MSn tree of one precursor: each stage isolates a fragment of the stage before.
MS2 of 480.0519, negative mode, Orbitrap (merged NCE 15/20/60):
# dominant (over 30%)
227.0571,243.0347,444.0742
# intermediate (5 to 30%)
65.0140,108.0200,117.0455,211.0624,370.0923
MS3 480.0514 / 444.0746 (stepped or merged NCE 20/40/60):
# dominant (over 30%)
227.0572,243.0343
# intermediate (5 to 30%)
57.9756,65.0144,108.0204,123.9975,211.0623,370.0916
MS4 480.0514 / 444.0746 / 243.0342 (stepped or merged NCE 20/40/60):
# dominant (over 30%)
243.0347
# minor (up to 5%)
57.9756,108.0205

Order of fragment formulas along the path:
C20H14ClF3N5O2S-, minus ClH gives C20H13F3N5O2S-, minus C9H6F3NO gives C11H7N4OS-
- Determine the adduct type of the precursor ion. [M+Cl]-
- Predicted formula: C20H14F3N5O2S
- Structure, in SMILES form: O=C(CSc1nc2[nH]ncc2c(=O)n1-c1ccccc1)Nc1cccc(C(F)(F)F)c1
